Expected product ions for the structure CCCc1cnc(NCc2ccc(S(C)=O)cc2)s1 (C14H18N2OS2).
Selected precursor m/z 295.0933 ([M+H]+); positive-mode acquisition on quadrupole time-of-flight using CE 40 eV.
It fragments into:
strong (>30%): 113.0176 142.0568
medium (5-30%): 138.0144 107.0500
weak (<5%): 86.0062 90.0470 280.0701
Ion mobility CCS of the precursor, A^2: 174.8
